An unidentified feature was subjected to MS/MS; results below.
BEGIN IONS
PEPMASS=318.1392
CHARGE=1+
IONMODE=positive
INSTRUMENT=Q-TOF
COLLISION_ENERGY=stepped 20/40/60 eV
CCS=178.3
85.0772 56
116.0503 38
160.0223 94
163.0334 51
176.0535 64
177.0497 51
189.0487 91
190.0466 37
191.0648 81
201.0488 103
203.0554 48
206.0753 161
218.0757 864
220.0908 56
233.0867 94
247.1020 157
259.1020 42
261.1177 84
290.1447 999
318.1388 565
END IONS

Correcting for [M+H]+, the parent compound comes out at 318.1392 - 1.0073 = 317.1319 Da.
10 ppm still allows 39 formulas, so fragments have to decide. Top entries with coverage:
C9H18F3N5O4 +2.6 ppm, 94%
C15H19N5OS +2.8 ppm, 100%
C12H17F2N5O3 +6.2 ppm, 96%
C7H18ClF2N9O +8.9 ppm, 96%
Chosen: C15H19N5OS. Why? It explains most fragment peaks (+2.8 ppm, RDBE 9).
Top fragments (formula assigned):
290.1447 C14H20N5S+, loss of carbon monoxide (CO)
247.1020 C12H15N4S+, loss of C3H5NO
218.0757 C11H12N3S+, loss of C4H8N2O
206.0753 C10H12N3S+, loss of C5H8N2O
201.0488 C11H9N2S+, loss of C4H11N3O
With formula C15H19N5OS, the structure that explains the spectrum is Nc1nc(CN2CCNC(=O)C2)nc2sc3c(c12)CCCC3.
